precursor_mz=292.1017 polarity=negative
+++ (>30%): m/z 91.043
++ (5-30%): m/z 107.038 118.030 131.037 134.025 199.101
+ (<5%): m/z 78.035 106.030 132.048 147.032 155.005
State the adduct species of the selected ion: [M-H]-
Formula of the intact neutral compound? C15H19NO3S
Structure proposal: c1(NC(=O)CC2C=CCC2)ccc(S(=O)(=O)CC)cc1
Instrument: Bruker timsTOF Pro 2
Energy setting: 60 eV
CCS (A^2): 174.0
